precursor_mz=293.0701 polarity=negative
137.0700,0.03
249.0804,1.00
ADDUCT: [M-H]-
FORMULA: C14H15ClN2O3
PRECURSOR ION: C14H14ClN2O3-
SMILES: CCN(Cc1nc(C(=O)O)co1)Cc1ccccc1Cl
INSTRUMENT: Bruker timsTOF Pro 2
COLLISION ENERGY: 20 eV
CCS: 175.9
